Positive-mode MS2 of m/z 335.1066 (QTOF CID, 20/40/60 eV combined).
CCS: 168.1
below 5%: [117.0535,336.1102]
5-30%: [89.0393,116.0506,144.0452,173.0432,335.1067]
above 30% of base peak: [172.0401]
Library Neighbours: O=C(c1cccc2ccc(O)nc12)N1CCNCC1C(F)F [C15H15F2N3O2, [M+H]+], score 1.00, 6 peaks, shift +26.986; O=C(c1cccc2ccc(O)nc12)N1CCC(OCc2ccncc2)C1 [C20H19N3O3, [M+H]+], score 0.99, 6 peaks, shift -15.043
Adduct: [M+H]+
Formula: C16H18N2O4S
Smiles: CC1CN(C(=O)c2cccc3ccc(O)nc23)CCS(=O)(=O)C1
